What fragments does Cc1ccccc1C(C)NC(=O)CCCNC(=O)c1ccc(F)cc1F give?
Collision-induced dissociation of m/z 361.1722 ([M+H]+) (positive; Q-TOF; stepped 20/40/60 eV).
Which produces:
91.0554 | 159; 113.0205 | 43 C6H3F2+; 117.0709 | 122; 119.0864 | 999; 141.0157 | 659 C7H3F2O+; 226.0681 | 285 C11H10F2NO2+; 243.0949 | 247 C11H13F2N2O2+; 361.1736 | 37 C20H23F2N2O2+
